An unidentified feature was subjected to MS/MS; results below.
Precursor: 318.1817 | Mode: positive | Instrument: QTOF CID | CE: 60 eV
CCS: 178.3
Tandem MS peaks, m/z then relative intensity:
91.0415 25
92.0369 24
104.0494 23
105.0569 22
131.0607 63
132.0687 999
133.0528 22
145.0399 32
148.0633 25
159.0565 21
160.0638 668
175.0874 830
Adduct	[M+H]+
Neutral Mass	317.1739
Precursor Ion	C17H24N3O3+
Formula	C17H23N3O3
Rdbe	8
Smiles	COc1ccc2c(c1)nc(CNC(=O)C1CCCOC1C)n2C
